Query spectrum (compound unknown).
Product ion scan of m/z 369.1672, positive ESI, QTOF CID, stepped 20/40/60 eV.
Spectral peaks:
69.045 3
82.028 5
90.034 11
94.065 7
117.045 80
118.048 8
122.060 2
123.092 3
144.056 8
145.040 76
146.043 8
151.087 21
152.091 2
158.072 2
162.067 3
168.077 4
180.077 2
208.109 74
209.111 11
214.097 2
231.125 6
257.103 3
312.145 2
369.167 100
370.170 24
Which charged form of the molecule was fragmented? [M+H]+
Elemental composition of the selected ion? C18H21N6O3+
Fragment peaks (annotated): 231.125 C12H15N4O+; 208.109 C10H14N3O2+; 168.077 C7H10N3O2+; 145.040 C8H5N2O+; 144.056 C8H6N3+; 117.045 C7H5N2+; 82.028 C4H4NO+
Identify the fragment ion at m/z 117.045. C7H5N2+
Give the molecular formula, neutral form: C18H20N6O3
What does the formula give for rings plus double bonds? 12
Present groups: amide, aniline nitrogen, pyrrolidine, pyrimidine
Proposed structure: Cn1c(N2CCC(NC(=O)c3cc4cccn4cn3)C2)cc(=O)n(C)c1=O
